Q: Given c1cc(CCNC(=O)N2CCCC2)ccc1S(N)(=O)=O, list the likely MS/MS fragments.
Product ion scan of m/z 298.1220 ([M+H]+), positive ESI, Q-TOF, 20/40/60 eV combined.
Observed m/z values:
small peaks at m/z 105.069 [C8H9+], 107.049, 119.049, 119.073 [C8H9N+], 167.017 [C8H7O2S+].
mid-size peaks at m/z 77.039 [C6H5+], 91.054 [C7H7+], 103.055 [C8H7+], 120.081 [C8H10N+], 127.087 [C6H11N2O+], 217.134 [C13H17N2O+], 233.129.
big peaks at m/z 70.065 [C4H8N+], 72.081 [C4H10N+], 98.060 [C5H8NO+], 298.122 [C13H20N3O3S+].
